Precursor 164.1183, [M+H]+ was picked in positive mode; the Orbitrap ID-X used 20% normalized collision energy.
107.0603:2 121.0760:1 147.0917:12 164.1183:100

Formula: C9H13N3
Neutral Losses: H3N (ammonia) to 147.0917
Smiles: NC1CCN(c2cccnc2)C1
